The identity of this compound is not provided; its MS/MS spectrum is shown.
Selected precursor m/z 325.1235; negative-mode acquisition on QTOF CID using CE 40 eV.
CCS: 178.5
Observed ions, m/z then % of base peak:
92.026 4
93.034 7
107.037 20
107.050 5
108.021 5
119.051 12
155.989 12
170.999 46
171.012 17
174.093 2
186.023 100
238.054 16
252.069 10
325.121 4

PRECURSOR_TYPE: [M-H]-
What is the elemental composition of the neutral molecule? C15H22N2O4S
Elucidated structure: CCNC(=O)C1(NS(=O)(=O)c2ccc(OC)cc2)CCCC1
Compound: N-ethyl-1-(4-methoxybenzenesulfonamido)cyclopentane-1-carboxamide
